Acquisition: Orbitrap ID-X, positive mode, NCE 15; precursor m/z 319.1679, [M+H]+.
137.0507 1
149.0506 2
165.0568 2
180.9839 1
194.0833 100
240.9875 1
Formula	C15H19FN6O
Smiles	O=C(NCc1nnnn1-c1ccc(F)cc1)NC1CCCCC1
